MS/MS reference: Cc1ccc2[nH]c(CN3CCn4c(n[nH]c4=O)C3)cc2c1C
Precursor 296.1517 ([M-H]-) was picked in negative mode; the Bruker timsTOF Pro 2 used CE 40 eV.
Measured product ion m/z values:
mz=97.0279 int=9
mz=137.0460 int=10
mz=139.0621 int=38
mz=143.0734 int=5
mz=156.0814 int=5
mz=157.0892 int=15
mz=158.0974 int=100
Collision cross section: 176.4
